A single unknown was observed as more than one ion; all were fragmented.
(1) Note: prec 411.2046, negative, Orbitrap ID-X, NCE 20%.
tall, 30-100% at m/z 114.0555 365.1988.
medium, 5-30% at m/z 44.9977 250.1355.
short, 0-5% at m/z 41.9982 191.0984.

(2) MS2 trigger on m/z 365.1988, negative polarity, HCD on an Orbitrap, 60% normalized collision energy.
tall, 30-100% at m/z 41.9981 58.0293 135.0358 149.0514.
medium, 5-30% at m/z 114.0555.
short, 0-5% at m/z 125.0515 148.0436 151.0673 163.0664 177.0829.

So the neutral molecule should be 366.2064 from 411.2046 as [M+HCOO]-; 366.2061 from 365.1988 as [M-H]-.
{"formula": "C18H27FN4O3", "fragments": "from the [M-H]- precursor, 149.0514 C8H6FN2-; 135.0358 C7H4FN2-; 114.0555 C5H8NO2-; 58.0293 C2H4NO-; 41.9981 CNO-", "smiles": "CC(=O)N1CCCN(c2ccc(F)cc2NC(=O)NC(C)(C)CO)CC1"}
